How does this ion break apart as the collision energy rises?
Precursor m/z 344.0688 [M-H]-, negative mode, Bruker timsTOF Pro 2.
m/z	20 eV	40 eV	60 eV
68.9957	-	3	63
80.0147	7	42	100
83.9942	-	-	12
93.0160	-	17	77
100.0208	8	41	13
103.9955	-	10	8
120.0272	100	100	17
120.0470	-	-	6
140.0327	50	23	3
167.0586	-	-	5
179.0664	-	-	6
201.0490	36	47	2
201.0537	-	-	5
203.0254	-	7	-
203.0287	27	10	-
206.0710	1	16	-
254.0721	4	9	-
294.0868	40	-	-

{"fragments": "203.0287 C10H7N2OS-; 201.0490 C11H9N2S-; 140.0327 C4H5F3NO-; 120.0272 C4H4F2NO-; 103.9955 C3F2NO-; 100.0208 C4H3FNO-; 93.0160 C3H3F2O-; 68.9957 CF3-", "formula": "C14H14F3N3O2S", "smiles": "O=C(CS(=O)Cc1ccc(-n2cccn2)cc1)NCC(F)(F)F"}
